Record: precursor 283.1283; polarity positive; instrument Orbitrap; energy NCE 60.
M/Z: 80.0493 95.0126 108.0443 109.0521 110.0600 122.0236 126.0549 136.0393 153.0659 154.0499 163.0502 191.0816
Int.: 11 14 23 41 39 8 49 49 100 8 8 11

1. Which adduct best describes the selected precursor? [M+H]+
2. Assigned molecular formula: C13H18N2O5
3. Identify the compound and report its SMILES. COCC(C)(CC(=O)O)NC(=O)c1ccc(=O)n(C)c1
